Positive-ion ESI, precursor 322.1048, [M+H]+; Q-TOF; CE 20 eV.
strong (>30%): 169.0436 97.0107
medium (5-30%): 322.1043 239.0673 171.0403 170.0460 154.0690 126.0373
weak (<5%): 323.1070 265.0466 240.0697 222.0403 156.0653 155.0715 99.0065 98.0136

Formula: C15H19N3OS2
Smiles: Cc1csc(CCNC(=O)N(Cc2cccs2)C2CC2)n1
Name: 1-cyclopropyl-3-[2-(4-methyl-1,3-thiazol-2-yl)ethyl]-1-[(thiophen-2-yl)methyl]urea
